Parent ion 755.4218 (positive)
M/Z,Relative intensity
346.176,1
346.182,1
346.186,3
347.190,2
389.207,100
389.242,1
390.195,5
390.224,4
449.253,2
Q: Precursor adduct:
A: [2M+Na]+
Q: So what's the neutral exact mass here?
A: 366.2168
Q: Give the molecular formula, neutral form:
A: C20H26N6O
Q: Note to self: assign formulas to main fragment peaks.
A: 389.207 C20H26N6NaO+
Q: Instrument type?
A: Bruker timsTOF Pro 2
Q: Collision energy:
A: 20 eV
Q: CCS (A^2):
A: 267.2
